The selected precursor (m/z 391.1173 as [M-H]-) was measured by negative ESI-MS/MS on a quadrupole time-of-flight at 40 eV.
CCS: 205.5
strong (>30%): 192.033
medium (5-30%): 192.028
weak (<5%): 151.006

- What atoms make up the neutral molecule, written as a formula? C18H21ClN4O4
- Peak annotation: 192.033 C9H7ClN3-
- Enter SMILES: Cc1nc(C(=O)N(CCC(=O)O)C2CCOCC2)nn1-c1ccc(Cl)cc1
